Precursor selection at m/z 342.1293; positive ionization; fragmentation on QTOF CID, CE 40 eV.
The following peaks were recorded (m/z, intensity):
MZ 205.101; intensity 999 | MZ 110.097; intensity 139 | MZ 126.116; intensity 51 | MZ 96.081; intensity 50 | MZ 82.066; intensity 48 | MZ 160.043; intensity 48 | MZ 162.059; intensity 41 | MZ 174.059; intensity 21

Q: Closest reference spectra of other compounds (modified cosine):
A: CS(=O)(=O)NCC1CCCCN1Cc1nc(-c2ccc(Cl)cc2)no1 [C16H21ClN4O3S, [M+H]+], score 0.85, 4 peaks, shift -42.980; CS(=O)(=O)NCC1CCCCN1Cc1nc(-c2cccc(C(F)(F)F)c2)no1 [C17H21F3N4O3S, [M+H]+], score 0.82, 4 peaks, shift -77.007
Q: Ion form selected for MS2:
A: [M+H]+
Q: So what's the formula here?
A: C15H20FN3O3S
Q: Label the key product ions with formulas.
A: 162.059 C6H12NO2S+; 126.116 C7H14N2+; 110.097 C7H12N+; 96.081 C6H10N+; 82.066 C5H8N+
Q: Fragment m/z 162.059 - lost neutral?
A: C9H9FN2O
Q: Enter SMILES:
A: CS(=O)(=O)NCC1CCN(Cc2nc3ccc(F)cc3o2)CC1
Q: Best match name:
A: N-({1-[(6-fluoro-1,3-benzoxazol-2-yl)methyl]piperidin-4-yl}methyl)methanesulfonamide
